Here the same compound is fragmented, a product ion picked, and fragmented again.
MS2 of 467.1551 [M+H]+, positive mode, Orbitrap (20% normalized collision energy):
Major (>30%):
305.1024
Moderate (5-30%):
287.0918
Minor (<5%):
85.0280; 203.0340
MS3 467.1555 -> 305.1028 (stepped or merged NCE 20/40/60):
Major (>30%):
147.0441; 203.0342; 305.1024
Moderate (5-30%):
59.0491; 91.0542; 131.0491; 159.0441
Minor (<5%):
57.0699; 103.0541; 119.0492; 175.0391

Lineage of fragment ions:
C22H27O11+ -(C6H10O5)-> C16H17O6+
1. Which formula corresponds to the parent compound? C22H26O11
2. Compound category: Phenylpropanoids and polyketides > Coumarins and derivatives > Furanocoumarins
3. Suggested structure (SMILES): CC(C)(OC1OC(CO)C(O)C(O)C1O)C(O)COc1c2ccoc2cc2oc(=O)ccc12
